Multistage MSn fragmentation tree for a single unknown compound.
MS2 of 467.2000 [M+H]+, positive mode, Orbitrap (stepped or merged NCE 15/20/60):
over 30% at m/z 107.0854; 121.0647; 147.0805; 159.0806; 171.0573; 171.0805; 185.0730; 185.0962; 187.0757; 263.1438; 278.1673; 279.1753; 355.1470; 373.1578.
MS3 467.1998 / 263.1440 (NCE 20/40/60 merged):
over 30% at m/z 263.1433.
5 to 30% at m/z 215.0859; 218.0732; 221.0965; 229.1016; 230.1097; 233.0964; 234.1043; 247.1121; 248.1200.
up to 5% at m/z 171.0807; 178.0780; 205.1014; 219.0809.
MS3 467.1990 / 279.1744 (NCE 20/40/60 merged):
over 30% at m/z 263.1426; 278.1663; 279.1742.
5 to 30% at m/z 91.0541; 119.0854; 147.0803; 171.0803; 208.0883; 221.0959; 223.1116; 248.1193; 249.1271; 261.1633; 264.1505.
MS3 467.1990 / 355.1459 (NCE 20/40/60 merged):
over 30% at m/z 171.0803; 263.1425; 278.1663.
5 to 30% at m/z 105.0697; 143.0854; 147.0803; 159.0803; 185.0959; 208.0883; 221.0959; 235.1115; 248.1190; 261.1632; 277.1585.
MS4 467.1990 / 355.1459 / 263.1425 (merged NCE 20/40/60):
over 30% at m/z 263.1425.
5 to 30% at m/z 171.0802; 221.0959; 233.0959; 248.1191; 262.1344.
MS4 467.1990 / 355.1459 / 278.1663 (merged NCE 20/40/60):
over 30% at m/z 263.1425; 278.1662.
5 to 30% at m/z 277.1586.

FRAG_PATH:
C25H33ClFO5+, minus C9H13ClO3 gives C16H20FO2+
C25H33ClFO5+, minus C3H9FO3 gives C22H24ClO2+
Which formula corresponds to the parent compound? C25H32ClFO5. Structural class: Pregnane steroids. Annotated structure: C1=CC2(C)C(=CC1=O)CCC1C3CC(C)C(OC(=O)CC)(C(=O)CCl)C3(C)CC(O)C12F. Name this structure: Clobetasol propionate.
